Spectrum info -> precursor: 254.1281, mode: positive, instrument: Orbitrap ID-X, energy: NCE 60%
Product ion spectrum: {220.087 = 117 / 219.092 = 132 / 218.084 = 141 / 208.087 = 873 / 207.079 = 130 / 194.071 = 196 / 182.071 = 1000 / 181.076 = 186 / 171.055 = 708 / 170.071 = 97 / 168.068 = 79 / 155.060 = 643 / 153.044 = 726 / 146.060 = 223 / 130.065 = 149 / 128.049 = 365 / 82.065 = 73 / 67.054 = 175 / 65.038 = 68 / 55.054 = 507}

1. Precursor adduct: [M+H]+
2. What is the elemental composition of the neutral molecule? C15H15N3O
3. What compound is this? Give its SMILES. N#Cc1cc2ccccc2nc1N1CCC(O)CC1
